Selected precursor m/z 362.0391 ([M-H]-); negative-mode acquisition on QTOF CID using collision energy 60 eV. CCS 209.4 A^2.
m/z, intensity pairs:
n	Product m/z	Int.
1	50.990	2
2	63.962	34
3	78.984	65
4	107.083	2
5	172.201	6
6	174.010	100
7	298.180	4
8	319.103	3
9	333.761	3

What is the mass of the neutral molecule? 363.0463. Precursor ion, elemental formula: C15H18Cl2NO3S-. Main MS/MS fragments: 63.962 O2S-. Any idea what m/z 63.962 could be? O2S-. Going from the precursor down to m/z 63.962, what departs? C15H18Cl2NO. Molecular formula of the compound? C15H19Cl2NO3S. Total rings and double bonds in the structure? 6. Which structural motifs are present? amide; sulfone; benzene ring; aryl chloride. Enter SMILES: CC(C)(C)S(=O)(=O)CC(=O)NC1CC1c1ccc(Cl)cc1Cl.
